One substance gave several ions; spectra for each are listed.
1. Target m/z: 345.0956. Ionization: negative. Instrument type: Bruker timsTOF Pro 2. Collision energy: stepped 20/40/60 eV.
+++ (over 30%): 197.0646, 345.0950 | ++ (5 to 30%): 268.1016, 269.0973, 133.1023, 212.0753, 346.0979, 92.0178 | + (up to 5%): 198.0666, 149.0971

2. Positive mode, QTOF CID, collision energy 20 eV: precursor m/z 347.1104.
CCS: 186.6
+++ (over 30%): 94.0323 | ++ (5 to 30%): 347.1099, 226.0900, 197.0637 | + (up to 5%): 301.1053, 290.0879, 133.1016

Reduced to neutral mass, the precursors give 346.1029 from 345.0956 as [M-H]-, 346.1031 from 347.1104 as [M+H]+.
FORMULA: C14H22N2O4S2
FRAGMENTS: from the [M+H]+ precursor, 226.0900 C11H16NO2S+, 197.0637 C10H13O2S+, 94.0323 C2H8NOS+
SMILES: CC(C)(C)c1ccc(S(=O)(=O)NCC(=O)N=S(C)(C)=O)cc1
